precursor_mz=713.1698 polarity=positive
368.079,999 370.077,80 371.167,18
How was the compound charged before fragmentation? [2M+Na]+. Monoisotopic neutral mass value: 345.0896. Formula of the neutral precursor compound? C15H15N5O3S. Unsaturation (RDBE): 11. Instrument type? Bruker timsTOF Pro 2. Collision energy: 40 eV. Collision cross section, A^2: 250.9.
